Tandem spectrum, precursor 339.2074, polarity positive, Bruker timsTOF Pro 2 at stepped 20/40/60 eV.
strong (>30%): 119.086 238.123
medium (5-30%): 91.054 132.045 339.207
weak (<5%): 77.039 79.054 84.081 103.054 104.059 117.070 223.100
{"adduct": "[M+H]+", "neutral_mass": "338.1994", "precursor_ion": "C21H27N2O2+", "fragments": "238.123 C16H16NO+, 119.086 C9H11+, 91.054 C7H7+", "diagnostic_ions": "91.054 = benzyl/tropylium; 84.081 = tetrahydropyridinium (piperidine type); 77.039 = phenyl", "formula": "C21H26N2O2", "rdbe": "10", "groups": "amide, alcohol, aniline nitrogen, benzene ring, piperidine", "smiles": "Cc1ccc(C)c(CNc2ccccc2C(=O)N2CCCC(O)C2)c1"}
